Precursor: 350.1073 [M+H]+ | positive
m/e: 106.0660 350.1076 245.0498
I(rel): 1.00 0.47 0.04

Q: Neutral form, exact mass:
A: 349.0997
Q: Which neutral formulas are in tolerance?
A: C18H15N5OS (+0.8 ppm), C9H21ClFN5O4S (+3.8 ppm), C10H22ClF2N5S2 (+7.7 ppm), C22H17ClFN (-9.5 ppm); 84 CHNOPSFCl formulas within 10 ppm
Q: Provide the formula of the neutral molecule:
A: C18H15N5OS
Q: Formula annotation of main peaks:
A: 245.0498 C11H9N4OS+, 106.0660 C7H8N+
Q: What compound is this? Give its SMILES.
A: O=c1[nH]c(SCCc2cccnc2)nc2c1cnn2-c1ccccc1
Q: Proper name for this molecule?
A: 1-phenyl-6-{[2-(pyridin-3-yl)ethyl]sulfanyl}-1H,4H,5H-pyrazolo[3,4-d]pyrimidin-4-one
Q: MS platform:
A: Bruker timsTOF Pro 2
Q: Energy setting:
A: 20 eV
Q: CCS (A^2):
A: 173.9
